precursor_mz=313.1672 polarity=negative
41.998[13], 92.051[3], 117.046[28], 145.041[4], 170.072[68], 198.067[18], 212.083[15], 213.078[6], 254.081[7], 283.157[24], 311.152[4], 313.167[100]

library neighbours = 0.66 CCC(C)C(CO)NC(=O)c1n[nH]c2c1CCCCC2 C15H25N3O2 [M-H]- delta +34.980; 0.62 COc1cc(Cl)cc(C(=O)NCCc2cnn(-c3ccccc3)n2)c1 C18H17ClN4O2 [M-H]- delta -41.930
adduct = [M-H]-
formula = C17H22N4O2
groups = amide, alcohol, aniline nitrogen, benzene ring, pyrimidine
smiles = C(C)(CC)C(CO)NC(=O)c1cccc(Nc2ncccn2)c1
instrument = Orbitrap ID-X, MSn scans merged into one pseudo-MS2
collision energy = NCE 20/40/45/60 merged
